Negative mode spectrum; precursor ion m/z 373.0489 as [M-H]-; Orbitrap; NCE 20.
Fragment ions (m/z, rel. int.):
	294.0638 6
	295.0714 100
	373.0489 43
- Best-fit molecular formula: C17H14N2O6S
- Formula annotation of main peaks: 295.0714 C16H11N2O4-; 294.0638 C16H10N2O4-
- What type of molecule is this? Benzopyrans / 1-benzopyrans
- Can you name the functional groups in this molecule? aniline nitrogen; sulfonamide; benzene ring
- Report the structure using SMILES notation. CS(=O)(=O)Nc1cc2occ(NC=O)c(=O)c2cc1Oc1ccccc1
- Substance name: Iguratimod
